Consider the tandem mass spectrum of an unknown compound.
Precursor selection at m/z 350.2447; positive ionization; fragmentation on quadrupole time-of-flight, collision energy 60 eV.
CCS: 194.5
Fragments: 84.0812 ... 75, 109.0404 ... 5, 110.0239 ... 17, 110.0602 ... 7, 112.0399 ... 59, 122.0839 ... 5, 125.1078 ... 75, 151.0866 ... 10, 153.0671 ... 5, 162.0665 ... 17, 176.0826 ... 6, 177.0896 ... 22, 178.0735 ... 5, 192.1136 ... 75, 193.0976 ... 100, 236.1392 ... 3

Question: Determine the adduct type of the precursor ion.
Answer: [M+H]+
Question: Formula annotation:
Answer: C19H31N3O3
Question: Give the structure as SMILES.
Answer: c1(=O)[nH]c(C(C)(C)C)nc(C)c1C(=O)NCCOC1CCCCC1C
